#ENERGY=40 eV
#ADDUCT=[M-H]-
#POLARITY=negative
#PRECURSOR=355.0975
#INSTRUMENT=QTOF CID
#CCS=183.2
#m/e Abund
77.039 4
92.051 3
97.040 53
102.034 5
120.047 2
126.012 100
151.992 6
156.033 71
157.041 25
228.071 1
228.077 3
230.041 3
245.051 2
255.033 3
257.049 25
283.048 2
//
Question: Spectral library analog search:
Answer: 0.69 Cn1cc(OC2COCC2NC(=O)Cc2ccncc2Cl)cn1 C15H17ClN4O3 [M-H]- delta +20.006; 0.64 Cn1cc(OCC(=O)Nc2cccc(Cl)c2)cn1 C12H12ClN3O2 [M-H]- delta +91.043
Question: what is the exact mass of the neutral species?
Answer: 356.1040
Question: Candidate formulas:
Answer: C14H18FN4O4P (-0.5 ppm), C18H17ClN4O2 (+2.2 ppm), C20H17FO5 (-3.4 ppm), C13H17FN6O3S (-5.4 ppm); 110 CHNOPSFCl formulas within 10 ppm
Question: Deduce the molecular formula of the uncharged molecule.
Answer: C18H17ClN4O2
Question: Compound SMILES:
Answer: CCc1nnc(CNc2ccccc2C(=O)Nc2ccc(Cl)cc2)o1
